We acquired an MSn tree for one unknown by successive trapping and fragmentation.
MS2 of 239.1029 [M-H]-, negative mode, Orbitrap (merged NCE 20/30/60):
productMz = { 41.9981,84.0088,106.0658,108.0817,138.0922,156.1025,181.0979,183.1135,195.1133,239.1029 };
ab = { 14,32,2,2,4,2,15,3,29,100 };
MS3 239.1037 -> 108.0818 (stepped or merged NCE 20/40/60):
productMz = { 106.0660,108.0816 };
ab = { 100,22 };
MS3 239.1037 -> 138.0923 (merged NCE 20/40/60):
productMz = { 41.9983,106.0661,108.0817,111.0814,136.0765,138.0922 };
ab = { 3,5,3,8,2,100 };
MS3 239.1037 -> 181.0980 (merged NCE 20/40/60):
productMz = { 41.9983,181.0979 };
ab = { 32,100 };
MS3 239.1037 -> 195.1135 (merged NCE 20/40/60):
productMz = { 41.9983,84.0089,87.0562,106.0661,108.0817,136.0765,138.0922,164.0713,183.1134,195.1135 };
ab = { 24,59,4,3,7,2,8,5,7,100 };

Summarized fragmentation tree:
C11H15N2O4- -(C4H5NO4)-> C7H10N-
C11H15N2O4- -(C3H3NO3)-> C8H12NO-
C11H15N2O4- -(C2H2O2)-> C9H13N2O2-
C11H15N2O4- -(CO2)-> C10H15N2O2-
1. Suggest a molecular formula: C11H16N2O4
2. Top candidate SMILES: CN1C(=O)N(CC(=O)O)C(=O)C12CCCCC2
